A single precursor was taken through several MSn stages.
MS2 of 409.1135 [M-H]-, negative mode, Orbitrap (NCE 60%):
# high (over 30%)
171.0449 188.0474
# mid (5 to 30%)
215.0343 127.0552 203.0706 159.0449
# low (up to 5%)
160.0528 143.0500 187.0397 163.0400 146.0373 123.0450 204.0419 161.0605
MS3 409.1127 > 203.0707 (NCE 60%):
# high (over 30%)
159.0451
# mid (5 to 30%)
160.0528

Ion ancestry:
C19H21O10- -(C7H10O7)-> C12H11O3-
formula: C19H22O10
class: Organic oxygen compounds > Organooxygen compounds > Carbohydrates and carbohydrate conjugates
np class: Polyketides; Cyclic polyketides; 2-pyrone derivatives
smiles: COc1cc(-c2c(C)cc(O)cc2OC2OC(CO)C(O)C(O)C2O)oc(=O)c1
name: Aloenin
reported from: Aloe arborescens, Aloe vera, Aloe nyeriensis, among others
